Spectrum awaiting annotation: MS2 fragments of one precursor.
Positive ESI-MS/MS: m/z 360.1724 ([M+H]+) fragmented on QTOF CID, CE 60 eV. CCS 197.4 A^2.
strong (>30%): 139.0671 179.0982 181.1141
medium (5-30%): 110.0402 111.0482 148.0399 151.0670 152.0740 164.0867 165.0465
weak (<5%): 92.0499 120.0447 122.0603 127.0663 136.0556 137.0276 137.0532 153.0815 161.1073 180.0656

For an [M+H]+ ion, the uncharged species has mass 360.1724 - 1.0073 = 359.1651 Da.
66 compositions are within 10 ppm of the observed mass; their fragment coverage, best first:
C14H23ClFN7O +4.1 ppm, 93%
C13H23FN7O2P +4.6 ppm, 93%
C16H23F2N3O4 -1.5 ppm, 91%
C19H22FN3O3 +1.7 ppm, 91%
C12H19F2N9O2 +6.0 ppm, 91%
No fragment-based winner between C19H22FN3O3 and C14H23ClFN7O; C19H22FN3O3 is assigned (+1.7 ppm, RDBE 10).
Diagnostic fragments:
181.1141 C10H14FN2+, loss of C9H9NO3
179.0982 C10H12FN2+, loss of C9H11NO3
165.0465 C8H6FN2O+, loss of C11H17NO2
151.0670 C8H8FN2+, loss of C11H15NO3
139.0671 C7H8FN2+, loss of C12H15NO3
111.0482 C6H6FN+, loss of C13H17N2O3
110.0402 C6H5FN+, loss of C13H18N2O3
Which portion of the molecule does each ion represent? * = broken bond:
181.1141 *Nc1cc(F)cc(N2CCCC2)c1
179.0982 *Nc1cc(F)cc(N2CCCC2)c1
111.0482 *Nc1cc(*)cc(F)c1
110.0402 *Nc1cc(*)cc(F)c1
Answer: methyl 5-{[3-fluoro-5-(pyrrolidin-1-yl)phenyl]carbamoyl}-2,4-dimethyl-1H-pyrrole-3-carboxylate; C19H22FN3O3; COC(=O)c1c(C)[nH]c(C(=O)Nc2cc(F)cc(N3CCCC3)c2)c1C
